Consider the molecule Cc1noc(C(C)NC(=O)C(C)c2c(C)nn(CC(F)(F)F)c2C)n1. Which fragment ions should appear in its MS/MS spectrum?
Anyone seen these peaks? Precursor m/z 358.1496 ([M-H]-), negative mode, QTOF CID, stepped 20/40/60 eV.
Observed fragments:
<peaks>
(85.041, 0.246)
(112.028, 1.000)
(297.116, 0.026)
(299.111, 0.026)
(317.121, 0.126)
(358.149, 0.485)
</peaks>
